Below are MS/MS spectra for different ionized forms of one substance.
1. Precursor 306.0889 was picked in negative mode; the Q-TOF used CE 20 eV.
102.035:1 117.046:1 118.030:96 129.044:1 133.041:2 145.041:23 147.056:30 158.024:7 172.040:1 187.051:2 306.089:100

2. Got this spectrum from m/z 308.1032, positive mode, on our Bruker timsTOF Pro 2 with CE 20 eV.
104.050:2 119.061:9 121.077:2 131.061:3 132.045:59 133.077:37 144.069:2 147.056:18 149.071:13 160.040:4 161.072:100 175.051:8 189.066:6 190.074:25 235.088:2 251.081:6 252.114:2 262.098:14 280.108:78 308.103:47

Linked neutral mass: 307.0962 from 306.0889 as [M-H]-, 307.0959 from 308.1032 as [M+H]+
What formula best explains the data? C17H13N3O3
Fragmentation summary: from the [M+H]+ precursor, 280.108 C16H14N3O2+; 190.074 C10H10N2O2+; 161.072 C9H9N2O+; 133.077 C8H9N2+; 132.045 C8H6NO+
Best-matching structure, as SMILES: N#Cc1ccccc1OCC(=O)N1CC(=O)Nc2ccccc21
